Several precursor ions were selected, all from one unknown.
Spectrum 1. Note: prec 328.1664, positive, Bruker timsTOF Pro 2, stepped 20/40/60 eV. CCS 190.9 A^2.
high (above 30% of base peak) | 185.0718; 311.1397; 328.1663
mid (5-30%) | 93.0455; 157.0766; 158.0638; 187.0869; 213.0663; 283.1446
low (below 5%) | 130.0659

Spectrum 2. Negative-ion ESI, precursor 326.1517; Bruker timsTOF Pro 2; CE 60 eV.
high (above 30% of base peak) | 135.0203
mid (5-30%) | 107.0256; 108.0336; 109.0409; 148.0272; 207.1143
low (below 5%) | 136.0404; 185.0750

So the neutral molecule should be 327.1591 from 328.1664 as [M+H]+; 327.1590 from 326.1517 as [M-H]-.
Q: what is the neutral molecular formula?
C18H21N3O3
Peak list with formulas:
from the [M+H]+ precursor, 311.1397 C18H19N2O3+; 283.1446 C17H19N2O2+; 213.0663 C12H9N2O2+; 187.0869 C11H11N2O+; 185.0718 C11H9N2O+
Enter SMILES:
CC(C)(C)CC(=O)Nc1ccc(Oc2cccc(C(N)=O)c2)nc1
